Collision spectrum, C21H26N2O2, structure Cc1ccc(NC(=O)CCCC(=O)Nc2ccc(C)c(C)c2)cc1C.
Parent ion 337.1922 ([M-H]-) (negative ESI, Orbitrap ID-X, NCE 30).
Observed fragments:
large (30-100%): m/z 69.0340 [C4H5O-]	120.0812 [C8H10N-]	174.0916 [C11H12NO-]	216.1021 [C13H14NO2-]
medium (5-30%): m/z 41.0028 [C2HO-]	337.1912 [C21H25N2O2-]
small (0-5%): m/z 162.0915 [C10H12NO-]
